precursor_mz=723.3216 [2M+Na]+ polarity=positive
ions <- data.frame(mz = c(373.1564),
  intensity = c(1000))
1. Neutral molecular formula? C18H26N2O3S
2. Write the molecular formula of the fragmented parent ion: C36H52N4NaO6S2+
3. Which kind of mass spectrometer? Bruker timsTOF Pro 2
4. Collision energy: 20 eV
5. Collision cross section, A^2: 264.5
